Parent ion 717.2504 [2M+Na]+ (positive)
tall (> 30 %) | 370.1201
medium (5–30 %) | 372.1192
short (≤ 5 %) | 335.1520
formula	C17H21N3O3S
instrument	Bruker timsTOF Pro 2
collision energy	20/40/60 eV combined
ccs	266.8
